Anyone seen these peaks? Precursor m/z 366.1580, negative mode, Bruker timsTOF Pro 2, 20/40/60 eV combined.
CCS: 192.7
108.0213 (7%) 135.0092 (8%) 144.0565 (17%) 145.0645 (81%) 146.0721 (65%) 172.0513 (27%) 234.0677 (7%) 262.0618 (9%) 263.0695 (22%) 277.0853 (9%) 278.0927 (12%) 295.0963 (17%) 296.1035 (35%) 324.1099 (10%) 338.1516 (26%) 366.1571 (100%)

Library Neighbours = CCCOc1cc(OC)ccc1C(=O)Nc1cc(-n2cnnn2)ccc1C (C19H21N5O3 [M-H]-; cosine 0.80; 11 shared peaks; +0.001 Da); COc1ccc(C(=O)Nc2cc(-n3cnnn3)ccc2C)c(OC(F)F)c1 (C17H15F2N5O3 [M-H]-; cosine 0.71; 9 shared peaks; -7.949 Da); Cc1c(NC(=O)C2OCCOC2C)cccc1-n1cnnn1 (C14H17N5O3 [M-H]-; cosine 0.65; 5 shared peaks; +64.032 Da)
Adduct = [M-H]-
Neutral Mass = 367.1644
Candidate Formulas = C19H21N5O3 (+2.3 ppm), C15H25F3N3O2P (+4.4 ppm), C16H31ClNO4P (-7.2 ppm); 54 CHNOPSFCl formulas within 10 ppm
Formula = C19H21N5O3
Precursor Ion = C19H20N5O3-
Fragments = 324.1099 C16H14N5O3-; 263.0695 C17H11O3-; 145.0645 C10H9O-; 144.0565 C8H6N3-
Neutral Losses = C3H6 (propene) to 324.1099
Smiles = n1(-c2ccc(C)c(NC(=O)c3ccc(OC)cc3OC(C)C)c2)cnnn1
